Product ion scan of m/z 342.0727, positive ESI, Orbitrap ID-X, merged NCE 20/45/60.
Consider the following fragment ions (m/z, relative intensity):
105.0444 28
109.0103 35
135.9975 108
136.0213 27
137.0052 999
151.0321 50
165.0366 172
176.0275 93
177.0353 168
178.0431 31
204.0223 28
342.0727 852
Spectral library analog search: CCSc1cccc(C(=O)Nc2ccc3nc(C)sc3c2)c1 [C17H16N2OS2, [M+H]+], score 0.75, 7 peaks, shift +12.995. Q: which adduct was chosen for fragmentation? [M+H]+. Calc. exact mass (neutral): 341.0657. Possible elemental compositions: C17H15N3OS2 (-0.7 ppm), C10H17Cl2N5O4 (-1.0 ppm), C19H10F3NO2 (-2.8 ppm), C11H12ClN7O4 (+4.4 ppm), C11H13Cl2N9 (-4.9 ppm); 49 CHNOPSFCl formulas within 5 ppm. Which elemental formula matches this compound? C17H15N3OS2. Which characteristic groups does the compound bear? amide, thioether, benzene ring, pyridine, thiazole. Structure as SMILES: CCSc1ccc(C(=O)Nc2nc(-c3cccnc3)cs2)cc1.
